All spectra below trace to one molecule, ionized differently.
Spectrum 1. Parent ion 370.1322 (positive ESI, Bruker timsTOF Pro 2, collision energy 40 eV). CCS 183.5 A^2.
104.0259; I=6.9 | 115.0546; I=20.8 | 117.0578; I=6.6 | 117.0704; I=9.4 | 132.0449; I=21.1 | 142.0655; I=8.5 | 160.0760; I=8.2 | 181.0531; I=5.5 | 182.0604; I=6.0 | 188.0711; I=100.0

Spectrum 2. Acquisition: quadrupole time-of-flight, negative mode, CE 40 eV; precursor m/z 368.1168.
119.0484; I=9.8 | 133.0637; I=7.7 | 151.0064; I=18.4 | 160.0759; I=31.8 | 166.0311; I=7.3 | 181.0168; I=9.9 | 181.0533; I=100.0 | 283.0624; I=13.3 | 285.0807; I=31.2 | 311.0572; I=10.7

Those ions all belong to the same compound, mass 369.1249 from 370.1322 as [M+H]+; 369.1241 from 368.1168 as [M-H]-.
FORMULA: C20H20ClN3O2
FRAGMENTS: from the [M-H]- precursor, 285.0807 C16H14ClN2O-; 283.0624 C16H12ClN2O-; 181.0533 C9H10ClN2-; 160.0759 C10H10NO-; 151.0064 C7H4ClN2-
SMILES: CN1CCN(C(=O)c2cccc(C(=O)NC3CC3)c2)c2cc(Cl)ccc21
